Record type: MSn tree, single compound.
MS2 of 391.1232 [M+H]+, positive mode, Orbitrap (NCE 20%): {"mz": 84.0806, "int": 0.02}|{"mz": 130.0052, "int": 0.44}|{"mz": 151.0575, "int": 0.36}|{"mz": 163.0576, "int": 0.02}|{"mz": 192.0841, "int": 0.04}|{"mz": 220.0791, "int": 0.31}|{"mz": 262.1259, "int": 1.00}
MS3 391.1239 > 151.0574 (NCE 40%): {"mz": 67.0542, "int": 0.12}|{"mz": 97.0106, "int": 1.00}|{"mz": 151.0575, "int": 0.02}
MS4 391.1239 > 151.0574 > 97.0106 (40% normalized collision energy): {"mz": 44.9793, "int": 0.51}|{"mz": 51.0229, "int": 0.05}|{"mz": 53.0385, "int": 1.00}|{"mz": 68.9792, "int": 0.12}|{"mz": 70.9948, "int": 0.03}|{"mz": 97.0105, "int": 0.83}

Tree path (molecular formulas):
C20H24ClN2O2S+ -(C11H13ClN2O2)-> C9H11S+ -(C4H6)-> C5H5S+
Suggest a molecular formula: C20H23ClN2O2S. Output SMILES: O=C(N1CCC(Oc2ccncc2Cl)CC1)C1(c2cccs2)CCCC1.
